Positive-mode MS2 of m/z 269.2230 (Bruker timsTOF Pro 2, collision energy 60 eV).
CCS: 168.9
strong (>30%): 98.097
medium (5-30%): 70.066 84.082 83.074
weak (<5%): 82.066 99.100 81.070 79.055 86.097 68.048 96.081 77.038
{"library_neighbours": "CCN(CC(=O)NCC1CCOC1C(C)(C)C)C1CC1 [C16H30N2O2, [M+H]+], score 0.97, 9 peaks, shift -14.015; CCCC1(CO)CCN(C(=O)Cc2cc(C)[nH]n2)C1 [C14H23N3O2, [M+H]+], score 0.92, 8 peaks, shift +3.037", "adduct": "[M+H]+", "formula": "C15H28N2O2", "precursor_ion": "C15H29N2O2+", "fragments": "98.097 C6H12N+, 84.082 C5H10N+, 70.066 C4H8N+", "rdbe": "3", "smiles": "CCN(CC(=O)NCC1CCOC1C(C)C)C1CC1", "name": "2-[cyclopropyl(ethyl)amino]-N-{[(2R,3R)-2-(propan-2-yl)oxolan-3-yl]methyl}acetamide"}
